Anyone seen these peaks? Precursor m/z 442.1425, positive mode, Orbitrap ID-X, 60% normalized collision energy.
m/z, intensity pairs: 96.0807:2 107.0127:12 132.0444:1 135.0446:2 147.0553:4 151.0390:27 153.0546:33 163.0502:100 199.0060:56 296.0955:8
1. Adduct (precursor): [M+H]+
2. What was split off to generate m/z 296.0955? C8H6N2O
3. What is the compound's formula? C22H23N3O5S
4. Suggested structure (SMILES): O=c1c2ccccc2ncn1CC1CCN(S(=O)(=O)c2ccc3c(c2)OCCO3)CC1
